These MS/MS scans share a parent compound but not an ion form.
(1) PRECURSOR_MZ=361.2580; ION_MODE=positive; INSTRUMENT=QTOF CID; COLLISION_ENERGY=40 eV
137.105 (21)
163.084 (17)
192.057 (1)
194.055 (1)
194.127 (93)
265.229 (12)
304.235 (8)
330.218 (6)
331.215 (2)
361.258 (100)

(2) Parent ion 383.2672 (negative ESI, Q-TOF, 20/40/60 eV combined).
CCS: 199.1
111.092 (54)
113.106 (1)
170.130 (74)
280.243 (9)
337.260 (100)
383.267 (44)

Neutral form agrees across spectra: 338.2688 from 361.2580 as [M+Na]+; 338.2690 from 383.2672 as [M+HCOO]-.
Formula: C18H34N4O2. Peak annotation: from the [M+HCOO]- precursor, 337.260 C18H33N4O2-, 170.130 C8H16N3O-, 111.092 C6H11N2-. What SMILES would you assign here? CCC1CCCCC1CNC(=O)N1CCCCC1CNC(=O)NC. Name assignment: N-[(2-ethylcyclohexyl)methyl]-2-{[(methylcarbamoyl)amino]methyl}piperidine-1-carboxamide.
